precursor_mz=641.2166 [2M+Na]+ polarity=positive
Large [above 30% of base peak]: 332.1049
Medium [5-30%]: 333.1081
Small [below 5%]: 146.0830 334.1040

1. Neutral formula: C14H19N3O3S
2. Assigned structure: CCC(C)n1cnc(S(=O)(=O)Nc2ccc(C)c(O)c2)c1
3. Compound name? 1-(butan-2-yl)-N-(3-hydroxy-4-methylphenyl)-1H-imidazole-4-sulfonamide
4. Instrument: Bruker timsTOF Pro 2
5. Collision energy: 20/40/60 eV combined
6. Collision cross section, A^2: 246.6
